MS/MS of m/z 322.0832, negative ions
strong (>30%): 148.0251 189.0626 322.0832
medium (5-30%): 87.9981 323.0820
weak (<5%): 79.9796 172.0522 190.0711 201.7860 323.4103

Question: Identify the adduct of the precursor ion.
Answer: [M-H]-
Question: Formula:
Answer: C12H16F3N3O2S
Question: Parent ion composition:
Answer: C12H15F3N3O2S-
Question: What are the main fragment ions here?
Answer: 189.0626 C8H8F3N2-, 79.9796 H2NO2S-
Question: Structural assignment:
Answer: O=S(=O)(NCC1CCc2nc(C(F)(F)F)cn2C1)C1CC1
Question: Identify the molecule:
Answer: N-{[2-(trifluoromethyl)-5H,6H,7H,8H-imidazo[1,2-a]pyridin-6-yl]methyl}cyclopropanesulfonamide
Question: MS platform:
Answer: Bruker timsTOF Pro 2
Question: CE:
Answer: stepped 20/40/60 eV
Question: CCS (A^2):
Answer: 181.0
